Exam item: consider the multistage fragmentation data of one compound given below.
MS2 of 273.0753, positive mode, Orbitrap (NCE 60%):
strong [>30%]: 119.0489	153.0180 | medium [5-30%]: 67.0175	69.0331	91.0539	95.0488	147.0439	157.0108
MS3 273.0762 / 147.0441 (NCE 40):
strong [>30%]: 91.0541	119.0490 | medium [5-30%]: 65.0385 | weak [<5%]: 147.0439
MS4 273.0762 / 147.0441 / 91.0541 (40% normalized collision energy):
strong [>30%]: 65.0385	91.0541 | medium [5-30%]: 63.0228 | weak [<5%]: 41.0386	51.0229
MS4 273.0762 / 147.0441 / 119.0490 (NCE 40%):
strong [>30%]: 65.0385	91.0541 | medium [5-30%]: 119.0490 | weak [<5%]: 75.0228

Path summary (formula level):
C15H13O5+, minus C6H6O3 gives C9H7O2+, minus C2O2 gives C7H7+
C15H13O5+, minus C6H6O3 gives C9H7O2+, minus CO gives C8H7O+
1. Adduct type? [M+H]+
2. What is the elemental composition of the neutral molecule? C15H12O5
3. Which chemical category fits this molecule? Phenylpropanoids and polyketides / Linear 1,3-diarylpropanoids
4. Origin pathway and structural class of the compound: Shikimates and Phenylpropanoids / Flavonoids / Chalcones
5. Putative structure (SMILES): O=C(C=Cc1ccc(O)cc1)c1c(O)cc(O)cc1O
6. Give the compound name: naringenin chalcone
7. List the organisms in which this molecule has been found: Streptomyces venezuelae, Salvia xalapensis, Salvia leucantha, Populus tristis, among others
